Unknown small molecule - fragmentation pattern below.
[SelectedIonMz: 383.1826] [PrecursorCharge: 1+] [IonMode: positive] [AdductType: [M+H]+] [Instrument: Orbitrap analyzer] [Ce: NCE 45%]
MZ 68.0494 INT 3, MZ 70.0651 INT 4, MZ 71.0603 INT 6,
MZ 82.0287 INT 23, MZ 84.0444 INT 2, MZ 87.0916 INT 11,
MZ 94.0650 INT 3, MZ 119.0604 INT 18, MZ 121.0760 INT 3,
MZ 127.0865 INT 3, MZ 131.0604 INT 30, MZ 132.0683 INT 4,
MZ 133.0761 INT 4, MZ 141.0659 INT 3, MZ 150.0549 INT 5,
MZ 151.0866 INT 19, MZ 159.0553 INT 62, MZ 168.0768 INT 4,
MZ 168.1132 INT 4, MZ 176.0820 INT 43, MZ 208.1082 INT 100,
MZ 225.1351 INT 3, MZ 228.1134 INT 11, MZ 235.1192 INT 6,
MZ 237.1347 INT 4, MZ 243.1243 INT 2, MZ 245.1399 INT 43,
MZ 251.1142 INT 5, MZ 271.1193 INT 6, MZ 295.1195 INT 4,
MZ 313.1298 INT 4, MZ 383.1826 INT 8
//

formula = C19H22N6O3
smiles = c1cccc2c1ncn2CC(=O)NC1CCN(c2cc(=O)n(C)c(=O)n2C)C1
